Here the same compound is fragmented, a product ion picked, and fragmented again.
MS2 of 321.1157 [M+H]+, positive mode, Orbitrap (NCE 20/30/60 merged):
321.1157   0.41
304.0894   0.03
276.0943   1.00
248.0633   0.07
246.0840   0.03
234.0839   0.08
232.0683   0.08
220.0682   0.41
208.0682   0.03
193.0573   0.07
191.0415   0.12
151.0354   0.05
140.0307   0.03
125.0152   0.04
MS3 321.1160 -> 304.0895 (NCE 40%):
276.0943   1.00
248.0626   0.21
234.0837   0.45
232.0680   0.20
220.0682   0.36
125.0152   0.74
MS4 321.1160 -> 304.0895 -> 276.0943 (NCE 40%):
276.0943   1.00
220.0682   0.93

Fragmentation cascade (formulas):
C15H15F2N4O2+ -(H3N)-> C15H12F2N3O2+ -(CO)-> C14H12F2N3O+
Which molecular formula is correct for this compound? C15H14F2N4O2. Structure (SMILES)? NC(=O)C1CN(c2ccc(-c3c(F)cccc3F)nn2)CCO1.
